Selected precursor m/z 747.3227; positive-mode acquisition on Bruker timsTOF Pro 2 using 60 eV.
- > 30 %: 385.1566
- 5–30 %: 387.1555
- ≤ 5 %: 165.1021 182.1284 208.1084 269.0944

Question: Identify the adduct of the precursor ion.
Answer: [2M+Na]+
Question: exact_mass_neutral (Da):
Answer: 362.1664
Question: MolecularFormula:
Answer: C19H26N2O3S
Question: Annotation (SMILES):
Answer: CS(=O)(=O)N1CCCC(C(=O)N(C2CC2)C2CCc3ccccc32)C1
Question: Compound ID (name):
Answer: N-cyclopropyl-N-(2,3-dihydro-1H-inden-1-yl)-1-methanesulfonylpiperidine-3-carboxamide
